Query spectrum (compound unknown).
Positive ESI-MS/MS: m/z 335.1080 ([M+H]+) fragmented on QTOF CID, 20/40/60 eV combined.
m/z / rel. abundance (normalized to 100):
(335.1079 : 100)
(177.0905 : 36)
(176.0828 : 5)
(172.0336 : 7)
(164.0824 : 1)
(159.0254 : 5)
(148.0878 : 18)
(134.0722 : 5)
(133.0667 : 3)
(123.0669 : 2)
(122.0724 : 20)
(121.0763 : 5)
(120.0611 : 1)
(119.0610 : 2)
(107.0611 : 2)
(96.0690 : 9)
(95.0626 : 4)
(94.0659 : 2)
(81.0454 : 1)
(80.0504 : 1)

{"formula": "C16H16ClFN4O", "smiles": "Cc1cc(NCc2cc(-c3cnn(C)c3C)no2)c(Cl)cc1F", "name": "2-chloro-N-{[3-(1,5-dimethyl-1H-pyrazol-4-yl)-1,2-oxazol-5-yl]methyl}-4-fluoro-5-methylaniline"}
